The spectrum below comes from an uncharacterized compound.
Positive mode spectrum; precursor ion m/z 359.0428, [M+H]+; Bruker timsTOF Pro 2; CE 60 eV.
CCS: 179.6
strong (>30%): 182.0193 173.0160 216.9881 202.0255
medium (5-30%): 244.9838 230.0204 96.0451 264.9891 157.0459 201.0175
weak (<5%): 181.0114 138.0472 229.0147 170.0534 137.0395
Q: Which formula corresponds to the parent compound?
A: C18H12ClFN2OS
Q: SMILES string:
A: O=C(Nc1ccncc1)c1c(F)cccc1Sc1ccc(Cl)cc1
